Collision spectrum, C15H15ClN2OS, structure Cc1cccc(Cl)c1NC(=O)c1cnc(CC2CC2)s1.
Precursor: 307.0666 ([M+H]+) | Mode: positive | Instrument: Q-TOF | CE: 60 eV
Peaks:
**intense [above 30% of base peak]** 98.007 / 99.014
**moderate [5-30%]** 96.999 / 102.034 / 106.066 / 124.022 / 125.029 / 140.028 / 141.035 / 162.012 / 166.006 / 188.017
